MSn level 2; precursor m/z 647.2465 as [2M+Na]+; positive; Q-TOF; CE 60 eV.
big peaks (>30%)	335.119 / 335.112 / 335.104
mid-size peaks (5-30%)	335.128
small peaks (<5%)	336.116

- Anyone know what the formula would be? C18H20N2OS
